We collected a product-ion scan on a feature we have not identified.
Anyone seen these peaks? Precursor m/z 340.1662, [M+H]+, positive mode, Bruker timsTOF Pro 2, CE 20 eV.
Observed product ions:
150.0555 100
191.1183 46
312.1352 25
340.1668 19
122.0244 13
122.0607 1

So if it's [M+H]+, the molecule itself is 340.1662 - 1.0073 = 339.1589 Da.
44 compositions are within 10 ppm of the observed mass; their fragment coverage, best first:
C19H21N3O3 +1.9 ppm, 100%
C14H22ClN7O +4.4 ppm, 100%
C13H22N7O2P +4.9 ppm, 100%
C16H22FN3O4 -1.5 ppm, 87%
Fragment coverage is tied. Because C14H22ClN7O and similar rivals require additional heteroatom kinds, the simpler C19H21N3O3 is chosen (+1.9 ppm; RDBE 11).
Fragments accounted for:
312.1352 C17H18N3O3+, loss of ethylene (C2H4)
191.1183 C11H15N2O+, loss of C8H7NO2
150.0555 C8H8NO2+, loss of C11H14N2O
122.0244 C6H4NO2+, loss of C13H18N2O
Annotated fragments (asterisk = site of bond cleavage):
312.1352 *Oc1ncccc1C(=O)N(C)C1CCN(c2ccccc2)C1=O
191.1183 *N(C)C1CCN(c2ccccc2)C1=O
150.0555 *C(=O)c1cccnc1OCC
122.0244 *Oc1ncccc1C(*)=O
Spectrum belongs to 2-ethoxy-N-methyl-N-(2-oxo-1-phenylpyrrolidin-3-yl)pyridine-3-carboxamide (C19H21N3O3); structure given as C1(N(C)C(=O)c2cccnc2OCC)CCN(c2ccccc2)C1=O.
